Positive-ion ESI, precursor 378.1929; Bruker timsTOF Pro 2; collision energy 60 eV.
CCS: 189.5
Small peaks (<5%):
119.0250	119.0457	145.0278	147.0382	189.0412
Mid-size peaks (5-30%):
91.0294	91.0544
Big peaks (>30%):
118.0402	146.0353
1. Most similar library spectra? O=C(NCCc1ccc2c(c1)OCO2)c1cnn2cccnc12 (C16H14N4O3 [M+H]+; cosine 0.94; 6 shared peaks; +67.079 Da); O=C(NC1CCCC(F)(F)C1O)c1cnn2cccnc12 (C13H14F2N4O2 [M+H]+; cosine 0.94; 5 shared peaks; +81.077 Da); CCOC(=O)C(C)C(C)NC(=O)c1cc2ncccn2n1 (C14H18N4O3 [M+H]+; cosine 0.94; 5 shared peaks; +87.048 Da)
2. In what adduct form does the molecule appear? [M+H]+
3. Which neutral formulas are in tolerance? C21H23N5O2 (+1.2 ppm), C16H24ClN9 (+3.5 ppm), C17H29ClFN3O3 (-6.7 ppm); 60 CHNOPSFCl formulas within 10 ppm
4. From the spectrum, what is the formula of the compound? C21H23N5O2
5. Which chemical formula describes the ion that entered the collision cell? C21H24N5O2+
6. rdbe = 13
7. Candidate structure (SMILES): n1ccc(C(=O)NCC2(Cc3ccccc3)CCCC2)n2ncc(C(N)=O)c12
